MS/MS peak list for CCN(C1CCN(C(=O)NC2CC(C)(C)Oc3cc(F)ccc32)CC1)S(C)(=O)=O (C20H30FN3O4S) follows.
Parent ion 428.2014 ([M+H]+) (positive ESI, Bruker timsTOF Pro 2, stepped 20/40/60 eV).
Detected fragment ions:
109.0451 5 C7H6F+
125.0404 9 C7H6FO+
127.0872 5 C6H11N2O+
151.0559 5 C9H8FO+
179.0875 100 C11H12FO+
233.0968 7
250.1233 16 C14H17FNO2+
428.2023 10 C20H31FN3O4S+
CCS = 198.0
